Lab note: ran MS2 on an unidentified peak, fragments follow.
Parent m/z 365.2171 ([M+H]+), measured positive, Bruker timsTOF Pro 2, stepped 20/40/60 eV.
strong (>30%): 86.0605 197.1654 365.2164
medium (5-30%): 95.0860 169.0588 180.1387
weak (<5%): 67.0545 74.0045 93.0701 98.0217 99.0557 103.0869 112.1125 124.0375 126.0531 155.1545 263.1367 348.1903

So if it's [M+H]+, the molecule itself is 365.2171 - 1.0073 = 364.2098 Da.
Taking C16H27F3N4O2 from the 36 candidates at 10 ppm (+3.3 ppm error, RDBE 4).
Fragment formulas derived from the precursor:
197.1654 C11H21N2O+, loss of C5H7F3N2O
180.1387 C11H18NO+, loss of C5H10F3N3O
169.0588 C5H8F3N2O+, loss of C11H20N2O
95.0860 C7H11+, loss of C9H17F3N4O2
86.0605 C4H8NO+, loss of C12H20F3N3O
Rough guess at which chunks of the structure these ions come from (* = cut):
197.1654 *N1CCN(C(C)=O)C2(CCCCC2)C1
180.1387 *CCN(C(C)=O)C1(C*)CCCCC1
169.0588 *C(=O)NC(CCN)C(F)(F)F
95.0860 *CC1(*)CCCCC1
The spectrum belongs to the C16H27F3N4O2 compound CC(=O)N1CCN(C(=O)NC(CCN)C(F)(F)F)CC12CCCCC2.
